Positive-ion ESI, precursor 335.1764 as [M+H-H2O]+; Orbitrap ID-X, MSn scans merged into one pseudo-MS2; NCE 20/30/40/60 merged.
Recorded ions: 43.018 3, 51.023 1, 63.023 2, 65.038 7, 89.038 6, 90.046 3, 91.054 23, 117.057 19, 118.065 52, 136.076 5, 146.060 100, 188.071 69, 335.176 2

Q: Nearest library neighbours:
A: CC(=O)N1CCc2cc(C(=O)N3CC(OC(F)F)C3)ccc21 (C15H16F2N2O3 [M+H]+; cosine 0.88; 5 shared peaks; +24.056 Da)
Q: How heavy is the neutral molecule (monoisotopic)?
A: 352.1787
Q: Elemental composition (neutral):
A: C21H24N2O3
Q: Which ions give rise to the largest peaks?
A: 188.071 C11H10NO2+; 146.060 C9H8NO+; 118.065 C8H8N+; 117.057 C8H7N+; 91.054 C7H7+
Q: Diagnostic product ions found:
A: 91.054 = benzyl/tropylium
Q: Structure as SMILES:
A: CC(=O)N1CCc2cc(C(=O)NCC(O)c3cc(C)cc(C)c3)ccc21
